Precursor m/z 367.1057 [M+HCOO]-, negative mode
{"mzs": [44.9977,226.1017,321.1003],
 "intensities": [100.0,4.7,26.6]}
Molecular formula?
C12H17F3N4OS
Formula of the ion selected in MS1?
C13H18F3N4O3S-
Structure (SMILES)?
CCCNC(=O)C1CCCN(c2nc(C(F)(F)F)ns2)C1
Instrument:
Orbitrap ID-X
Which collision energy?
20% (normalized)
